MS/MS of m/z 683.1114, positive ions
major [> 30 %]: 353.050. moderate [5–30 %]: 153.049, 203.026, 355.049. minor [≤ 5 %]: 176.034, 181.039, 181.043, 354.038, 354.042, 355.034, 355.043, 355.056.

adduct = [2M+Na]+
formula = C15H14N4OS2
groups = amide; benzene ring; pyrrolidine; thiazole
smiles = O=C(Nc1nc2ccccc2s1)C1CCCN1c1nccs1
instrument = Bruker timsTOF Pro 2
collision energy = 60 eV
ccs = 252.6
